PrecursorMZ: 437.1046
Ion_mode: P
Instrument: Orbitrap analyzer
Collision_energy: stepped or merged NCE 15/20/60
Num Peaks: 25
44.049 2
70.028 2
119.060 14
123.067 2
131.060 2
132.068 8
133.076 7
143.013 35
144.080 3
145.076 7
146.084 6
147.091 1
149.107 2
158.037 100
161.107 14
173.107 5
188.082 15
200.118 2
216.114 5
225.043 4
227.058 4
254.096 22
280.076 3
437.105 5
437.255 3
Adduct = [M+H]+
Formula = C19H21ClN4O4S
Smiles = COc1ccc(Cl)cc1NC(=O)NCCN1c2ccccc2N(C2CC2)S1(=O)=O
